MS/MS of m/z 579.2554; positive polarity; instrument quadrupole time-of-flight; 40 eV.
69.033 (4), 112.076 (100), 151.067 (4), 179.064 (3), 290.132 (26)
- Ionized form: [2M+H]+
- Monoisotopic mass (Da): 289.1227
- Identify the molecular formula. C15H16FN3O2
- What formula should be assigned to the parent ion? C30H33F2N6O4+
- Product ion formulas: 112.076 C6H10NO+, 69.033 C4H5O+
- What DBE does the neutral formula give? 9
- SMILES: c1(F)cc(C)ccc1-c1noc(C2CC(C)CC(=O)N2)n1
